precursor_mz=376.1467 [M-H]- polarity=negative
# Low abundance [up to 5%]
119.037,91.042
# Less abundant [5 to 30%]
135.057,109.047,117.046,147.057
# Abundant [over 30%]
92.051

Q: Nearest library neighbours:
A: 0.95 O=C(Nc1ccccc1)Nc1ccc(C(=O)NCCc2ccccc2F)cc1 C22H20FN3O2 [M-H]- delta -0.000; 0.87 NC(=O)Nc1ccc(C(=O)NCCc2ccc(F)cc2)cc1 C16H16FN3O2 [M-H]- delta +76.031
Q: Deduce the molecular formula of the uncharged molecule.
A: C22H20FN3O2
Q: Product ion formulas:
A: 117.046 C7H5N2-, 109.047 C7H6F-, 92.051 C6H6N-
Q: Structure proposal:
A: O=C(Nc1ccccc1)Nc1ccc(C(=O)NCCc2cccc(F)c2)cc1
Q: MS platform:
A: Bruker timsTOF Pro 2
Q: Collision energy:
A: 60 eV
Q: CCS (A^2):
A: 204.6
